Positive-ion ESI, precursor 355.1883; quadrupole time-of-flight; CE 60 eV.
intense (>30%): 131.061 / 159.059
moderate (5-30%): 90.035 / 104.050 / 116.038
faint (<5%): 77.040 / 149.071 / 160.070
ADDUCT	[M+H]+
FORMULA	C18H22N6O2
SMILES	CCn1c(C2CCN(C(=O)c3ccc4c(c3)ncn4C)CC2)n[nH]c1=O
